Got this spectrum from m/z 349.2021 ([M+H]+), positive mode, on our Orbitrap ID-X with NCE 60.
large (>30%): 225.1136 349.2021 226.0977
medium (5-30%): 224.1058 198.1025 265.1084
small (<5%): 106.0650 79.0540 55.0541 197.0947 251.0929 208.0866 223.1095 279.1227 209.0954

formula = C21H24N4O
smiles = Cc1ccn2cc(-c3ccc(NC(=O)CCC4CCCC4)cc3)nc2n1
name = 3-CYCLOPENTYL-N-(4-{7-METHYLIMIDAZO[1,2-A]PYRIMIDIN-2-YL}PHENYL)PROPANAMIDE
